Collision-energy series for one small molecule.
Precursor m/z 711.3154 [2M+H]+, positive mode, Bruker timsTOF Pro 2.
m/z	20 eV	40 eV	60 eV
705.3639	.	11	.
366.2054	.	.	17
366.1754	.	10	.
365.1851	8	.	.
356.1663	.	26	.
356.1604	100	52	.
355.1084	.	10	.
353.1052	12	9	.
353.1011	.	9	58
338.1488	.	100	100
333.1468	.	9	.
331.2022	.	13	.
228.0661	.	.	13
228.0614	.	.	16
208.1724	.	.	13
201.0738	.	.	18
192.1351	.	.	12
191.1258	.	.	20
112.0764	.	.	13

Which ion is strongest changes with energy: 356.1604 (C19H22N3O4+) at the low end, 338.1488 (C19H20N3O3+) at the high end.
{"formula": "C19H21N3O4", "smiles": "COc1cccc(Oc2ccc(C(=O)NC3CCC(=O)NC3C)nc2)c1"}
